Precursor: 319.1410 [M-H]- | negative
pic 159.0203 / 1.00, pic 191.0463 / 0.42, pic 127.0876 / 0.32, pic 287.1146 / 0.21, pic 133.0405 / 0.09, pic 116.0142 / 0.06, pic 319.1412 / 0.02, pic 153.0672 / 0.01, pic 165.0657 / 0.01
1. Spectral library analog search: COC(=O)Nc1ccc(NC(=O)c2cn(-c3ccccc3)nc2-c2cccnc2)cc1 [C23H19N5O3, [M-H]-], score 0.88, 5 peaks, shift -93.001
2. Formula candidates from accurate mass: C15H20N4O4 (-0.6 ppm), C11H24F3N2O3P (+1.9 ppm), C13H25N2O5P (-5.7 ppm), C14H25ClN2O4 (-6.3 ppm); 31 CHNOPSFCl formulas within 10 ppm
3. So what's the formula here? C15H20N4O4
4. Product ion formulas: 287.1146 C14H15N4O3-, 191.0463 C9H7N2O3-, 159.0203 C8H3N2O2-, 133.0405 C7H5N2O-, 127.0876 C6H11N2O-
5. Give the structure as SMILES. COC(=O)Cc1cccc(NC(=O)N2CCCC(C(N)=O)C2)n1
6. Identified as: methyl 2-{6-[(3-carbamoylpiperidine-1-carbonyl)amino]pyridin-2-yl}acetate
7. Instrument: Bruker timsTOF Pro 2
8. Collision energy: stepped 20/40/60 eV
9. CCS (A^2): 200.2
